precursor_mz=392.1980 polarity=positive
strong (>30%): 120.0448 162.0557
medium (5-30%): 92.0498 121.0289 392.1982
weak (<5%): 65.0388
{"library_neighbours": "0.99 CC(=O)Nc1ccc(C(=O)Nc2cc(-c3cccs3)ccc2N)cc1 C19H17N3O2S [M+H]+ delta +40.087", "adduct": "[M+H]+", "formula": "C23H25N3O3", "fragments": "162.0557 C9H8NO2+; 120.0448 C7H6NO+; 92.0498 C6H6N+", "smiles": "C1CN(C(=O)c2ccc(NC(C)=O)cc2)CCC1c1c[nH]c2ccc(OC)cc12", "instrument": "Bruker timsTOF Pro 2", "collision_energy": "stepped 20/40/60 eV", "ccs": "206.7"}
